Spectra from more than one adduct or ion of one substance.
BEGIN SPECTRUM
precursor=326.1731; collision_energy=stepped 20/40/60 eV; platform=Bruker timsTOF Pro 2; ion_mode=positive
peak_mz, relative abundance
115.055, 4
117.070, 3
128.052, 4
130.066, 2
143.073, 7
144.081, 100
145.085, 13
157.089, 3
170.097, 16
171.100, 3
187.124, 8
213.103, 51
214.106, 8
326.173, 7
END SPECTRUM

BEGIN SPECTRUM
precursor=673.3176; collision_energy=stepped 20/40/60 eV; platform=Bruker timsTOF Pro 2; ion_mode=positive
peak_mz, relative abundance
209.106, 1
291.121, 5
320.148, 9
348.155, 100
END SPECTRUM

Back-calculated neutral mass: 325.1658 from 326.1731 as [M+H]+; 325.1642 from 673.3176 as [2M+Na]+.
Q: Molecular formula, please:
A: C16H19N7O
Q: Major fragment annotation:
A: from the [2M+Na]+ precursor, 348.155 C16H19N7NaO+
Q: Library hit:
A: N-[(2-methyl-2H-1,2,3,4-tetrazol-5-yl)methyl]-1H,2H,3H,4H,5H-[1,4]diazepino[1,2-a]indole-2-carboxamide
Q: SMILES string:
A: Cn1nnc(CNC(=O)N2CCCn3c(cc4ccccc43)C2)n1
